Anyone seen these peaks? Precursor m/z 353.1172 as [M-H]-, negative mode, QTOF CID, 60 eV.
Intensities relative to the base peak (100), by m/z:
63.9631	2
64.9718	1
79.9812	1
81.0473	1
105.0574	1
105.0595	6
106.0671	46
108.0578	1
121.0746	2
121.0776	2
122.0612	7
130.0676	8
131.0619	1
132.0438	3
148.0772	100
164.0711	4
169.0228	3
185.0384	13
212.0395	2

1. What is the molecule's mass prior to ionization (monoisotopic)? 354.1249
2. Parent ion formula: C16H21N2O5S-
3. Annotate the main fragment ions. 185.0384 C7H9N2O2S-; 148.0772 C9H10NO-; 130.0676 C9H8N-; 122.0612 C7H8NO-; 106.0671 C7H8N-
4. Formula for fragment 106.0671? C7H8N-
5. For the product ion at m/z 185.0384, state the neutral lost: C9H12O3
6. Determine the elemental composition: C16H22N2O5S
7. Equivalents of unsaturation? 7
8. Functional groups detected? carboxylic acid; amide; sulfonamide; benzene ring; pyrrolidine
9. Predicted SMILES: CCC1(C(=O)O)CCCN1S(=O)(=O)c1ccc(C)c(NC(C)=O)c1
10. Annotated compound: 1-(3-acetamido-4-methylbenzenesulfonyl)-2-ethylpyrrolidine-2-carboxylic acid
